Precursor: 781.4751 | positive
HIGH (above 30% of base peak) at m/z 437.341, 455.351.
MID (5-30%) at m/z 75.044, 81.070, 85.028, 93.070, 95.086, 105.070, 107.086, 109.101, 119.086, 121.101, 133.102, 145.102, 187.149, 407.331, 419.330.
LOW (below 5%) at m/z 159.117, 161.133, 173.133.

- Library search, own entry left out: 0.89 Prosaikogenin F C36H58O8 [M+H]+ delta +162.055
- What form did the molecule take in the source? [M+H]+
- Suggest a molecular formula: C42H68O13
- Main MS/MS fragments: 455.351 C30H47O3+, 437.341 C30H45O2+, 407.331 C29H43O+, 105.070 C8H9+, 95.086 C7H11+
- So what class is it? Prenol lipids
- Which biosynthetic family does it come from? Terpenoids / Triterpenoids
- Structure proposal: CC1OC(OC2CCC3(C)C(CCC4(C)C3C=CC3=C5CC(C)(C)CCC5(CO)C(O)CC34C)C2(C)CO)C(O)C(OC2OC(CO)C(O)C(O)C2O)C1O
- Which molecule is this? saikosaponin B
- Found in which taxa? Bupleurum falcatum, Bupleurum smithii, Bupleurum chinense
- Which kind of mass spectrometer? Orbitrap ID-X
- Which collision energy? stepped or merged NCE 15/20/60
